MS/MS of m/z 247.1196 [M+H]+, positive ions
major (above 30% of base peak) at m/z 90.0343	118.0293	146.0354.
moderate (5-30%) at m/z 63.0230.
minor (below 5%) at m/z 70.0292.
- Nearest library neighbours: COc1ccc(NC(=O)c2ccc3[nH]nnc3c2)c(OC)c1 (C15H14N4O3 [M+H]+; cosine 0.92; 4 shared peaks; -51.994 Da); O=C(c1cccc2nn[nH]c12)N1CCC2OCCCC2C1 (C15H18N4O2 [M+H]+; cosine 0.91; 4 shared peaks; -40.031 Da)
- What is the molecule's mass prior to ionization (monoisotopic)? 246.1117
- Formula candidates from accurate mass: C12H14N4O2 (+2.6 ppm), C10H19N2O3P (-4.1 ppm), C11H19ClN2O2 (-4.8 ppm), C9H18ClF3N2 (+5.1 ppm); 11 CHNOPSFCl formulas within 10 ppm
- Which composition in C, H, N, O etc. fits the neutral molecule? C12H14N4O2
- What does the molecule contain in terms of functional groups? amide, benzene ring, morpholine
- SMILES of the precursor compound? CC1COCCN1C(=O)c1ccc2[nH]nnc2c1
- Which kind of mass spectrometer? Bruker timsTOF Pro 2
- Which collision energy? 40 eV
- Collision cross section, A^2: 157.0
